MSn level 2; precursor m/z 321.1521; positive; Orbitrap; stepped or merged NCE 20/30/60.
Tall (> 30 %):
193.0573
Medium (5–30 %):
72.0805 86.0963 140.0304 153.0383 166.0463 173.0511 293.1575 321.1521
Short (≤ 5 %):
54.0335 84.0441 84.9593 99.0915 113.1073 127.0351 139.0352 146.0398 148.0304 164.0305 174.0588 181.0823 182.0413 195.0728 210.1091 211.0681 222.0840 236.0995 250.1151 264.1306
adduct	[M+H]+
neutral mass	320.1449
formula	C16H18F2N4O
fragments	293.1575 C15H19F2N4+; 193.0573 C10H7F2N2+; 72.0805 C4H10N+
neutral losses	CO (carbon monoxide) to 293.1575
smiles	CC1CN(Cc2ccn(-c3c(F)cccc3F)n2)CC(=O)N1C
